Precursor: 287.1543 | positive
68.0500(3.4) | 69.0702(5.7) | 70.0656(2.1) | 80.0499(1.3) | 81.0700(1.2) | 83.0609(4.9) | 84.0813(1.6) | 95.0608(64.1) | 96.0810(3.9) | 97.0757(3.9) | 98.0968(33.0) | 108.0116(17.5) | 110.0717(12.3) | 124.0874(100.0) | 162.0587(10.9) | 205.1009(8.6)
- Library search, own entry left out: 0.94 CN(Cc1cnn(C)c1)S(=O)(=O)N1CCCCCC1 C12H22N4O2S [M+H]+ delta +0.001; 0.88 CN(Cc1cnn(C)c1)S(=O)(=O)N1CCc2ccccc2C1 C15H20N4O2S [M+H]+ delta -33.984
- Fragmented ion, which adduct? [M+H]+
- Anyone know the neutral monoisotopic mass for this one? 286.1463
- Formula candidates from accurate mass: C12H22N4O2S (+2.4 ppm), C7H23ClN8S (+5.4 ppm), C14H20F2N2O2 (-7.9 ppm); 18 CHNOPSFCl formulas within 10 ppm
- Neutral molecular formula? C12H22N4O2S
- Determine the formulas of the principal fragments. 205.1009 C8H17N2O2S+; 162.0587 C6H12NO2S+; 124.0874 C6H10N3+; 110.0717 C5H8N3+; 108.0116 C2H6NO2S+; 98.0968 C6H12N+; 95.0608 C5H7N2+; 69.0702 C5H9+
- Which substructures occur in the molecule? sulfonamide, piperidine, pyrazole
- Please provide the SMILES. CC1CCCN(S(=O)(=O)N(C)Cc2cnn(C)c2)C1
- MS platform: Bruker timsTOF Pro 2
- Which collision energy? 40 eV
- Collision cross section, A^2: 169.7
